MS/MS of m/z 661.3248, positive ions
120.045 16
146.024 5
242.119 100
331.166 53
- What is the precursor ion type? [2M+H]+
- Best-fit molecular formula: C18H22N2O4
- Fragmentation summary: 331.166 C18H23N2O4+; 242.119 C15H16NO2+; 146.024 C8H4NO2+; 120.045 C7H6NO+
- Name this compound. 2-({4-[2-(cyclohex-1-en-1-yl)acetamido]phenyl}formamido)propanoic acid
- Structure, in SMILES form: CC(NC(=O)c1ccc(NC(=O)CC2=CCCCC2)cc1)C(=O)O
- Which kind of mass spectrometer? Bruker timsTOF Pro 2
- CE: 20/40/60 eV combined
- CCS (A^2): 264.3
